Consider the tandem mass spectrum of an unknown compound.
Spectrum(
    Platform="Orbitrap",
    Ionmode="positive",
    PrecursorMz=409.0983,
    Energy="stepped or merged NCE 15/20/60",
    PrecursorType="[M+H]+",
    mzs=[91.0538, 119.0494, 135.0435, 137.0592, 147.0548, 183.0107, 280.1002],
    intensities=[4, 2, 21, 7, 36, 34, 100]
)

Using [M+H]+, the arithmetic 409.0983 - 1.0073 gives 408.0910 Da for M.
113 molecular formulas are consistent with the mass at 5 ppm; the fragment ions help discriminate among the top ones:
C25H13FN2O3 0.0 ppm, 100%
C19H21ClN2O4S -0.1 ppm, 100%
C11H17ClN8O7 +0.4 ppm, 100%
C17H14F6N2O3 +0.4 ppm, 100%
C15H11F3N8O3 +1.0 ppm, 100%
Tie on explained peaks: C19H21ClN2O4S vs C25H13FN2O3. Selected C19H21ClN2O4S at -0.1 ppm, RDBE 10.
Can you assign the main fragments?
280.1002 C14H18NO3S+, loss of C5H4ClNO
183.0107 C8H7O3S+, loss of C11H15ClN2O
91.0538 C7H7+, loss of C12H15ClN2O4S; benzyl/tropylium
The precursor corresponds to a C19H21ClN2O4S species with structure O=S(=O)(c1ccc2c(c1)CCO2)N1CCC(COc2ccncc2Cl)CC1.
